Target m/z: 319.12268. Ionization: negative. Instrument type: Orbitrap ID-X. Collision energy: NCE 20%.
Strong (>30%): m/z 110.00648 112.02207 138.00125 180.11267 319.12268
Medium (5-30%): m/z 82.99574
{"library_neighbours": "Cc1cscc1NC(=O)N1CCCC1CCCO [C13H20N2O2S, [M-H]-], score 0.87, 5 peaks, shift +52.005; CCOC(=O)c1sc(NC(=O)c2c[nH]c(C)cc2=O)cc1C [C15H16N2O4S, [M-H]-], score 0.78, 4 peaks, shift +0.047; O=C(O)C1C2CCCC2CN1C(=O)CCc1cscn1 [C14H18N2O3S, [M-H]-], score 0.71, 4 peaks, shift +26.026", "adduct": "[M-H]-", "neutral_mass": "320.1307", "formula": "C15H20N4O2S", "smiles": "O=C(NCc1cccs1)Nc1cnn(CC2CCCCO2)c1"}
